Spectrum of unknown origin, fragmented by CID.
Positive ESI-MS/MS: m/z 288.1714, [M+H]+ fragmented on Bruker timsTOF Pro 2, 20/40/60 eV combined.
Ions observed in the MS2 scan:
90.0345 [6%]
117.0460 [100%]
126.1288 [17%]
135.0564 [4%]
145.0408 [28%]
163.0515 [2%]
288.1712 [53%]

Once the [M+H]+ adduct is accounted for, M = 288.1714 - 1.0073 = 287.1641 Da.
Even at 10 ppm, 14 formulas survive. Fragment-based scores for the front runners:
C9H21N9S +0.2 ppm, 15%
C7H23FN7O2P +2.2 ppm, 64%
C16H21N3O2 +2.6 ppm, 100%
C11H22ClN7 +5.6 ppm, 11%
C9H18FN9O +8.0 ppm, 17%
The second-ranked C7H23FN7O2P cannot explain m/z 126.1288, whereas C16H21N3O2 assigns it as C8H16N+.
The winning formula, C16H21N3O2, shows a +2.6 ppm deviation and RDBE 8.
The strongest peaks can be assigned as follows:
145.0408 C8H5N2O+, loss of C8H17NO
126.1288 C8H16N+, loss of C8H6N2O2
117.0460 C7H5N2+, loss of C9H17NO2
Cleaved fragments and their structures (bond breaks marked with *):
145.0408 *C(=O)c1ccc2cc[nH]c2n1
126.1288 *CC1(CC)CCN(*)CC1
117.0460 *c1ccc2cc[nH]c2n1
In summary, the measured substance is CCC1(CO)CCN(C(=O)c2ccc3cc[nH]c3n2)CC1, of composition C16H21N3O2.
